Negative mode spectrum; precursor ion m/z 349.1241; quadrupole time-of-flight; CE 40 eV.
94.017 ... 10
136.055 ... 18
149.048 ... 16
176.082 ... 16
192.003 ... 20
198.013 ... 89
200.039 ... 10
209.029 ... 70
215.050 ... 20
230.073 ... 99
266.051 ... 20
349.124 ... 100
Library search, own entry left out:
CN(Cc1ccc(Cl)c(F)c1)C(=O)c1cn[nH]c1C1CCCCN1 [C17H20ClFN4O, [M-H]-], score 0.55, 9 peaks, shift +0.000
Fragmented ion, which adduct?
[M-H]-
Chemical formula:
C17H20ClFN4O
Main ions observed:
266.051 C12H10ClFN3O-, 230.073 C12H9FN3O-, 198.013 C9H6ClFNO-
Output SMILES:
c1(CN(C)C(=O)c2cn[nH]c2C2CCCCN2)ccc(F)cc1Cl
Exam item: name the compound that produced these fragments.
N-[(2-chloro-4-fluorophenyl)methyl]-N-methyl-5-(piperidin-2-yl)-1H-pyrazole-4-carboxamide
